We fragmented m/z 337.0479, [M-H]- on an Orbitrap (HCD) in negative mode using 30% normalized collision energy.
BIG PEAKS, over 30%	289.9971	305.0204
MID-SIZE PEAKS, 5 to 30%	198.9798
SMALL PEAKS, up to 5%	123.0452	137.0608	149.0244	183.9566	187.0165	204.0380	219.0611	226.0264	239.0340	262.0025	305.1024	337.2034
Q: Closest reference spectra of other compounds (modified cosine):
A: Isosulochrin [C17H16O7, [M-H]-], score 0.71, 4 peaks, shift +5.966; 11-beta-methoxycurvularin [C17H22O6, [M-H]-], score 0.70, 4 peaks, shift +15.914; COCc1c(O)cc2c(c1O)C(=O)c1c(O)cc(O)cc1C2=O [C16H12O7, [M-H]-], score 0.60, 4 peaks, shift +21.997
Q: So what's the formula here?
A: C16H15ClO6
Q: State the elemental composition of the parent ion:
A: C16H14ClO6-
Q: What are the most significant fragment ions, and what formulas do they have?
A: 305.0204 C15H10ClO5-, 289.9971 C14H7ClO5-, 239.0340 C14H7O4-, 198.9798 C8H4ClO4-, 149.0244 C8H5O3-
Q: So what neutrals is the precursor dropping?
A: CH4O (methanol) to 305.0204
Q: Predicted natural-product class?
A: Polyketides / Phloroglucinols
Q: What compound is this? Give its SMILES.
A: COc1cc(O)c(C(=O)c2c(C)cc(O)cc2OC)c(O)c1Cl
Q: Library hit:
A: Griseophenone B
